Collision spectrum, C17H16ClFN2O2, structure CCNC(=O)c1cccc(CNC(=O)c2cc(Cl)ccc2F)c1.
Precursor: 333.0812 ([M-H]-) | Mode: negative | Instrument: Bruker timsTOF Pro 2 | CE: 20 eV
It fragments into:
128.9914 (14); 175.0871 (5); 203.0823 (100)
